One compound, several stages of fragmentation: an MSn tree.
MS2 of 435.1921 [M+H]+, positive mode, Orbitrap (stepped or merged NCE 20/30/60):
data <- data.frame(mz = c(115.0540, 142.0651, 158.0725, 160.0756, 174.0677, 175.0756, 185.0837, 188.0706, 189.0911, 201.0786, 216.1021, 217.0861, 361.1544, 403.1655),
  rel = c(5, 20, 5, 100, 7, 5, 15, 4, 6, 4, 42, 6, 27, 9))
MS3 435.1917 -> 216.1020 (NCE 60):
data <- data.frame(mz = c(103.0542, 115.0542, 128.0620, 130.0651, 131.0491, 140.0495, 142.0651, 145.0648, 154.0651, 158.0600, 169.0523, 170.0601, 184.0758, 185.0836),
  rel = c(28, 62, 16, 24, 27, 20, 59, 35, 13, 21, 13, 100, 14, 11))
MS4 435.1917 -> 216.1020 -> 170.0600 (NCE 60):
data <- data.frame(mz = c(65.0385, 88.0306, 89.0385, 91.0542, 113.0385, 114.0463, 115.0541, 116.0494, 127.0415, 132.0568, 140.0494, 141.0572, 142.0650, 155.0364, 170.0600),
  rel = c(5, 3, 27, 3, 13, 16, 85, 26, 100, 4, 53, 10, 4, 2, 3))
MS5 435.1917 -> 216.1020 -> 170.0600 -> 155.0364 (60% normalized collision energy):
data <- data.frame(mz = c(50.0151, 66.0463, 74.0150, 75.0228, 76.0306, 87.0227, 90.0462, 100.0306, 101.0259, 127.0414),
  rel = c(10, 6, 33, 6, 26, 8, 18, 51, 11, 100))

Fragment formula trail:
C25H27N2O5+ -(C12H13NO3)-> C13H14NO2+ -(C2H6O)-> C11H8NO+ -(CH3)-> C10H5NO+
formula	C25H26N2O5
smiles	COC(=O)CC1c2cc(OC)c(OC)cc2CCN1C(=O)c1cc(C)c2ccccc2n1
